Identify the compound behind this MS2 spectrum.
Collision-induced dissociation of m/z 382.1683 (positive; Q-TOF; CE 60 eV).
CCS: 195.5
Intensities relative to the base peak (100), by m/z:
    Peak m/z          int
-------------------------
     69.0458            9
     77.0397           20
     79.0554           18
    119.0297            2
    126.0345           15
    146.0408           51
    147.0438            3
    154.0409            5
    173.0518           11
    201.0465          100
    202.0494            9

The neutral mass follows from [M+H]+ as 382.1683 - 1.0073 = 381.1610 Da.
10 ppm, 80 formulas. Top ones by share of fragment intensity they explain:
C17H21F2N5O3 -0.6 ppm, 100%
C18H25FN3O3P -1.9 ppm, 100%
C20H20FN5O2 +2.4 ppm, 100%
Fragment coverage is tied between C20H20FN5O2 and C17H21F2N5O3; the assignment is C20H20FN5O2 (+2.4 ppm, RDBE 13).
Fragment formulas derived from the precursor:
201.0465 C11H6FN2O+, loss of C9H15N3O
173.0518 C10H6FN2+, loss of C10H15N3O2
146.0408 C9H5FN+, loss of C11H16N4O2
69.0458 C3H5N2+, loss of C17H16FN3O2
Fragment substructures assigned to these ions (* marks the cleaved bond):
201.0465 *C(=O)c1ccc(-c2cncnc2)cc1F
173.0518 *c1ccc(-c2cncnc2)cc1F
69.0458 *n1cccn1
Pretty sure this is O=C(NC1CC(Cn2cccn2)CC1O)c1ccc(-c2cncnc2)cc1F - formula checks out as C20H20FN5O2.
